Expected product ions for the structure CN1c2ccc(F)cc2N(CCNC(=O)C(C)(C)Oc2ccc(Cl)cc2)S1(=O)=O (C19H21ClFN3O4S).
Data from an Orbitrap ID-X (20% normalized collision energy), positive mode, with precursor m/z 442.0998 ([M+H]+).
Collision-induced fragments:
69.0333 -> 7 C4H5O+, 112.0755 -> 14 C6H10NO+, 151.0664 -> 14 C8H8FN2+, 165.0821 -> 100 C9H10FN2+, 250.1348 -> 21 C13H17FN3O+, 314.0967 -> 61 C13H17FN3O3S+
